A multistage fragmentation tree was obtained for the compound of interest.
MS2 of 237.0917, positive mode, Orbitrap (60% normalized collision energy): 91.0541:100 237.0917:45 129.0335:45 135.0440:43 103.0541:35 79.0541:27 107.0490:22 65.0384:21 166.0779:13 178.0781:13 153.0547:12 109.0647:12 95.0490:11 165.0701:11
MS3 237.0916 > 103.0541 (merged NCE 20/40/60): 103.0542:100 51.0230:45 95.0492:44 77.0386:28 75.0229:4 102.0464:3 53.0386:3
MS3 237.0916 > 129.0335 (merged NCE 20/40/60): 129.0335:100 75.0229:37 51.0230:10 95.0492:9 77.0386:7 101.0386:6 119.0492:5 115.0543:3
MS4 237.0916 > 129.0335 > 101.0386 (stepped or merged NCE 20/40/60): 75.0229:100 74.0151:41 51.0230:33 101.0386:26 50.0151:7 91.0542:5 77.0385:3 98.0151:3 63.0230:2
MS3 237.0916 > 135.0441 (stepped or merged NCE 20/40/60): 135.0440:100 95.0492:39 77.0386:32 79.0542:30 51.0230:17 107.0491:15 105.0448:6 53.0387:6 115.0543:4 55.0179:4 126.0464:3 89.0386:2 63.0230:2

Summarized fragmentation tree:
C16H13O2+ -(C8H6O2)-> C8H7+
C16H13O2+ -(C7H8O)-> C9H5O+ -(CO)-> C8H5+
Q: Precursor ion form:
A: [M+H]+
Q: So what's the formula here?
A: C16H12O2
Q: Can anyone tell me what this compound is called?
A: 6-Methylflavone
Q: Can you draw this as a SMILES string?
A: Cc1ccc2oc(-c3ccccc3)cc(=O)c2c1
